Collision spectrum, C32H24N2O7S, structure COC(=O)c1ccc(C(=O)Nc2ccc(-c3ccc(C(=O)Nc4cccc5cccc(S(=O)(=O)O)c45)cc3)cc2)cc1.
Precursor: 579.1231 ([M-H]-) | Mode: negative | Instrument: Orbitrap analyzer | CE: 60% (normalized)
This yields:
+++ 30-100% | 79.957 [O3S-], 80.965 [HO3S-], 184.040, 221.015 [C10H7NO3S-]
++ 5-30% | 94.981, 121.029 [C7H5O2-], 142.066 [C10H8N-], 167.074, 168.045 [C11H6NO-], 168.081 [C12H10N-], 222.022 [C10H8NO3S-], 272.107 [C19H14NO-], 330.112 [C21H16NO3-], 336.125, 416.082, 499.165 [C32H23N2O4-]
